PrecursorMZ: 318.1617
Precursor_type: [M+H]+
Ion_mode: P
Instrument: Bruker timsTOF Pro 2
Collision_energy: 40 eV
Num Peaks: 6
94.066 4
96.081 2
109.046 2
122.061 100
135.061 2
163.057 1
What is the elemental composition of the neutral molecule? C17H20FN3O2
Interpreted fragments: 94.066 C6H8N+
Can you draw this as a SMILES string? Cc1ccc(C(=O)NCC(Cc2ccc(F)cc2)C(N)=O)n1C
